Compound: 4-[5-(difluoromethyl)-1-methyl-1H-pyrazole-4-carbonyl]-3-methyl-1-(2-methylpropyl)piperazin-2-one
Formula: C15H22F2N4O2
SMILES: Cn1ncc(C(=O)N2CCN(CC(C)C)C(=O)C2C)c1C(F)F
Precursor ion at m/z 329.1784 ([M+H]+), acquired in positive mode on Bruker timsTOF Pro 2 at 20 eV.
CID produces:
(100.1128,21)(C6H14N+) (141.0468,28) (159.0373,463)(C6H5F2N2O+)
(202.0797,58)(C8H10F2N3O+) (258.1423,91)(C12H18F2N3O+) (301.1837,32)(C14H23F2N4O+)
(309.1729,999)(C15H22FN4O2+) (329.1795,94)(C15H23F2N4O2+)
CCS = 174.9
